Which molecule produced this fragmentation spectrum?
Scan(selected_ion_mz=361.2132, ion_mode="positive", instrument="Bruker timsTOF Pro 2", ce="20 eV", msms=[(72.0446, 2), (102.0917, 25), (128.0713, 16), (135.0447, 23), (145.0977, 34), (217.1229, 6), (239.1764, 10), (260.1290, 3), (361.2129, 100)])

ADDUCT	[M+H]+
NEUTRAL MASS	360.2049
FORMULA	C20H28N2O4
GROUPS	urea; benzene ring; morpholine
SMILES	CC1COCCN1C(=O)NCC1(c2ccc3c(c2)OCO3)CCCCC1
